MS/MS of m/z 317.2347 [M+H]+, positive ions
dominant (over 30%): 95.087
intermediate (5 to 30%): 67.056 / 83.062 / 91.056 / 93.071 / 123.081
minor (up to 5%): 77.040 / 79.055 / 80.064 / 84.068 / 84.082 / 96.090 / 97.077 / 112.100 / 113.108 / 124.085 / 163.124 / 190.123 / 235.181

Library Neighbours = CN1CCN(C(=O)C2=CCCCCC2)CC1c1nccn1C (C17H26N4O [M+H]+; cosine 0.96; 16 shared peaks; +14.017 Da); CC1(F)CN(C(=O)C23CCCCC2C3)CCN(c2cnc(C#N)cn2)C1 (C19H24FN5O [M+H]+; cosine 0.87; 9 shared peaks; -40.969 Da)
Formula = C18H28N4O
Precursor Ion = C18H29N4O+
Fragments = 95.087 C7H11+, 93.071 C7H9+, 83.062 C4H7N2+
Rdbe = 7
Smiles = CCN1CCN(C(=O)C2=CCCCCC2)CC1c1nccn1C
Instrument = Bruker timsTOF Pro 2
Collision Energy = 60 eV
Ccs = 177.2
